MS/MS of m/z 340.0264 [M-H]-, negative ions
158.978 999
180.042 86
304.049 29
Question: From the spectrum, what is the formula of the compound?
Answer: C14H13Cl2N3O3
Question: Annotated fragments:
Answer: 180.042 C7H6N3O3-, 158.978 C7H5Cl2-
Question: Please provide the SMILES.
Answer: O(C)C(=O)Cn1cc(NC(=O)Cc2cccc(Cl)c2Cl)cn1
Question: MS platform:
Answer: Bruker timsTOF Pro 2
Question: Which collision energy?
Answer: 20/40/60 eV combined
Question: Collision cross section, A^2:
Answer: 182.5
